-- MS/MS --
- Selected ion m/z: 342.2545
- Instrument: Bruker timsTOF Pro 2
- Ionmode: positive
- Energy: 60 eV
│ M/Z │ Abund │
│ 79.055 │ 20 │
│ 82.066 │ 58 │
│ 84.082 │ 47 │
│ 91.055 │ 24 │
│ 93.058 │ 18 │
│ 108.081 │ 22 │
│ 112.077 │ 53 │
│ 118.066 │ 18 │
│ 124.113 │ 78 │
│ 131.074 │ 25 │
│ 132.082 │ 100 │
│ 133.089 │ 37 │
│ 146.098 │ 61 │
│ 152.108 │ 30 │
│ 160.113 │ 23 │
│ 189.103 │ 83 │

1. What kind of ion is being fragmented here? [M+H]+
2. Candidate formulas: C21H31N3O (+1.5 ppm), C18H32FN3O2 (-1.9 ppm), C11H32FN9S (-3.9 ppm), C15H33F2N3O3 (-5.2 ppm), C14H28FN9 (+6.0 ppm); 13 CHNOPSFCl formulas within 10 ppm
3. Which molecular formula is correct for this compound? C21H31N3O
4. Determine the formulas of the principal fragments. 189.103 C11H13N2O+; 132.082 C9H10N+; 124.113 C8H14N+
5. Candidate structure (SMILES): CN(c1ccccc1)C1CCN(C(=O)C2CCCNC2C2CC2)CC1
